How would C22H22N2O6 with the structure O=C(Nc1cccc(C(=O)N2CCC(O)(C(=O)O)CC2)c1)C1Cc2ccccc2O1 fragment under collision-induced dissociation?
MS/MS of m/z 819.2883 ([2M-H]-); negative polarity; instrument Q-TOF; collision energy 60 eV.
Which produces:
135.056 12 C7H7N2O-
217.097 2 C12H13N2O2-
281.094 17 C16H13N2O3-
409.140 100 C22H21N2O6-
CCS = 279.3
